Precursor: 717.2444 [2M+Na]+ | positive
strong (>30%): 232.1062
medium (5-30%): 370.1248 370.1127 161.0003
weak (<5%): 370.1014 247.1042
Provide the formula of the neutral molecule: C17H18FN3O4. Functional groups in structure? amide; phenol; benzene ring; piperidine; aryl fluoride. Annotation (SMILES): Cc1cc(C(=O)N2CCCC(NC(=O)c3cccc(F)c3O)C2)on1. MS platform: Bruker timsTOF Pro 2. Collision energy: 60 eV. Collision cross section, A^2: 261.4.
